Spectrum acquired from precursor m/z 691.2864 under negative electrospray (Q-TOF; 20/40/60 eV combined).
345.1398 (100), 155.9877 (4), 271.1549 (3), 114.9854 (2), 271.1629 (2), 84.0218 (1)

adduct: [2M-H]-
formula: C17H22N4O2S
fragments: 155.9877 C4H2N3O2S-
smiles: Cc1ccc(C2(CNC(=O)CSc3n[nH]c(=O)[nH]3)CCC2)cc1C
